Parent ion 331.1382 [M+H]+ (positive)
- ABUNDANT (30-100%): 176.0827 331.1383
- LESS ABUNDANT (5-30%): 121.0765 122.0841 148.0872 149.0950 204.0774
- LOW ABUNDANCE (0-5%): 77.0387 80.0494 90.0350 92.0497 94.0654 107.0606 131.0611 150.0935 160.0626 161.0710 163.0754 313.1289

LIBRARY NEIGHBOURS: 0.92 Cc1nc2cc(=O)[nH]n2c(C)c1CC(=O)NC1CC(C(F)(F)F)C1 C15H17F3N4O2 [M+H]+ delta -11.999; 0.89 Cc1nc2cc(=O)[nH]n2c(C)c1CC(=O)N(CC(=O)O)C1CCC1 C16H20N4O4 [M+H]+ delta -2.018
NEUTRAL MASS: 330.1304
CANDIDATE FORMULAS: C14H17F3N4O2 (+1.7 ppm), C16H24ClFN2S (-7.1 ppm), C16H20F2O5 (+9.2 ppm); 58 CHNOPSFCl formulas within 10 ppm
FORMULA: C14H17F3N4O2
SMILES: Cc1nc2cc(=O)[nH]n2c(C)c1CC(=O)N(C)CCC(F)(F)F
INSTRUMENT: Bruker timsTOF Pro 2
COLLISION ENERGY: stepped 20/40/60 eV
CCS: 171.8
